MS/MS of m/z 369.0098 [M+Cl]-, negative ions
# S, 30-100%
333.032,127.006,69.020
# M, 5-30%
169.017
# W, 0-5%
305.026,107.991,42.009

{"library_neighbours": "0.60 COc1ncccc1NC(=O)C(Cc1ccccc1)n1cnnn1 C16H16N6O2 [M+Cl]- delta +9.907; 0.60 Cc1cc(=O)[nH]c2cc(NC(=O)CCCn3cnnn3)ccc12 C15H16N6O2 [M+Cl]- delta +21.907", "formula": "C13H11ClN6OS", "fragments": "333.032 C13H10ClN6OS-; 127.006 C5H4ClN2-; 69.020 CHN4-", "smiles": "O=C(CC(c1ccsc1)n1cnnn1)Nc1ccc(Cl)cn1", "instrument": "Orbitrap ID-X, MSn scans merged into one pseudo-MS2", "collision_energy": "NCE 15/20/40/60 merged"}
